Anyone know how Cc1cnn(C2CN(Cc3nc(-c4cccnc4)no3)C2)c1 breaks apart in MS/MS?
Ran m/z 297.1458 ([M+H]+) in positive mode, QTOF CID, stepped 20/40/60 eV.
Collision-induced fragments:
# Ion m/z	INTENSITY
150.1033	100
297.1466	84
132.0564	84
68.0496	53
78.0339	51
121.0764	31
215.0930	24
187.0985	15
120.0561	15
105.0450	12
269.1507	10
95.0605	8
CCS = 166.3
